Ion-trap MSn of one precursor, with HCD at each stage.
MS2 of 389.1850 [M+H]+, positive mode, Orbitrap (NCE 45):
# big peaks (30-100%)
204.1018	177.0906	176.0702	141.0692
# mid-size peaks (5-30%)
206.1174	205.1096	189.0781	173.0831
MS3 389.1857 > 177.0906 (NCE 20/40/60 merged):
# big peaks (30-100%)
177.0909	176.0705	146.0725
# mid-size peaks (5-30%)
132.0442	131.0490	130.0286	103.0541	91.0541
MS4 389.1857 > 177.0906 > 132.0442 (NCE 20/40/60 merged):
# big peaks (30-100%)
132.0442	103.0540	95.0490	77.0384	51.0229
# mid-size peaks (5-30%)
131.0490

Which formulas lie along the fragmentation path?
C24H25N2O3+ -(C13H12N2O)-> C11H13O2+
Suggest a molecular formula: C24H24N2O3
SMILES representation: COc1cc2c(cc1OC)C(=NNC(=O)Cc1cccc3ccccc13)CCC2
